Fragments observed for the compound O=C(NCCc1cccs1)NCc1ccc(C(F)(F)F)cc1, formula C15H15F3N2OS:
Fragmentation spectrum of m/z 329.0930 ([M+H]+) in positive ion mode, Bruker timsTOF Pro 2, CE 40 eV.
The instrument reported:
111.027: 1.00 / 159.042: 0.24 / 77.039: 0.07 / 113.023: 0.05 / 99.027: 0.03 / 67.054: 0.02
CCS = 170.3
